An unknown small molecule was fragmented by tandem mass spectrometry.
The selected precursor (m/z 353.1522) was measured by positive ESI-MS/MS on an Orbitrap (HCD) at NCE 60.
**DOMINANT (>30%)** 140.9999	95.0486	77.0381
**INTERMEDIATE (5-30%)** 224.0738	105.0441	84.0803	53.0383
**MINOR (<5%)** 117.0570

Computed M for [M+H]+: 353.1522 - 1.0073 = 352.1449
36 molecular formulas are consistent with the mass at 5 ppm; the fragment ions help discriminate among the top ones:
C11H25N6O3PS +0.8 ppm, 100%
C17H24N2O4S -2.1 ppm, 100%
C10H21FN8O3S +2.2 ppm, 100%
C15H23F3N2O2S +4.8 ppm, 100%
Candidate C17H24N2O4S preferred (-2.1 ppm, RDBE 7); candidates such as C11H25N6O3PS achieve the same coverage only with more heteroatom kinds.
Main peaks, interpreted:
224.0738 C11H14NO2S+, loss of C6H11NO2
140.9999 C6H5O2S+, loss of C11H20N2O2
105.0441 C6H5N2+, loss of C11H20O4S
95.0486 C6H7O+, loss of C11H18N2O3S
77.0381 C6H5+, loss of C11H20N2O4S; phenyl
Taken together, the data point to O=C(NCC1CCCO1)C1CCCCN1S(=O)(=O)c1ccccc1 (C17H24N2O4S).
